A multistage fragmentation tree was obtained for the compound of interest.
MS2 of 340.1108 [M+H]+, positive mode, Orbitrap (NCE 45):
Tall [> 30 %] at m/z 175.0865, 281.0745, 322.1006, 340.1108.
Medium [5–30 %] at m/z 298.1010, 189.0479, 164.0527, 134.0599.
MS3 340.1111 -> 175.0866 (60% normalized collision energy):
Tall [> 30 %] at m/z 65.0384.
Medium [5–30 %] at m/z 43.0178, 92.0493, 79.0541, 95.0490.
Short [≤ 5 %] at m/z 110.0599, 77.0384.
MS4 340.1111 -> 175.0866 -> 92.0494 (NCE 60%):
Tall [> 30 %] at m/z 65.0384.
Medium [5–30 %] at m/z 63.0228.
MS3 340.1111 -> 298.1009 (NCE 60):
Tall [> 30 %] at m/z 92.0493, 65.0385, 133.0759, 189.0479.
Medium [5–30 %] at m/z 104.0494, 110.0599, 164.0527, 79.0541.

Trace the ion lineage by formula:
C18H18N3O2S+ -(C2H2O)-> C16H16N3OS+
Q: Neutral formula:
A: C18H17N3O2S
Q: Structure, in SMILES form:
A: CC(=O)Nc1cccc(Oc2nc(C)nc3sc4c(c23)CCC4)c1
